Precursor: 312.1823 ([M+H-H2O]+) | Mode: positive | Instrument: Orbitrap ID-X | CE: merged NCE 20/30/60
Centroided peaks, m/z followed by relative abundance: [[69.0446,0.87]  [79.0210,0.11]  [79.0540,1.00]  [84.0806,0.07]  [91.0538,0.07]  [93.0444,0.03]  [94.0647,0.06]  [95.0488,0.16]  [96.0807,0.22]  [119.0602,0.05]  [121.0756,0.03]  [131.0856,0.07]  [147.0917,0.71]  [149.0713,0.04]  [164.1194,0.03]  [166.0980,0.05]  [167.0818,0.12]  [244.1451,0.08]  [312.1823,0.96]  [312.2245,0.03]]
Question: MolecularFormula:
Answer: C17H23N5O2
Question: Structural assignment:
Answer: O=C(NC1CC(Cn2cccn2)CC1O)c1[nH]ncc1C1CCC1
